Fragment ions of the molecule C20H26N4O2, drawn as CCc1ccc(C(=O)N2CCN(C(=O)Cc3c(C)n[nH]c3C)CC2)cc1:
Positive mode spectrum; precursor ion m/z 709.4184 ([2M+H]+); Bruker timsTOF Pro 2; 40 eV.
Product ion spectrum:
Minor (up to 5%): [79.055,219.151]
Moderate (5 to 30%): [133.066]
Major (over 30%): [355.214]
CCS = 258.9
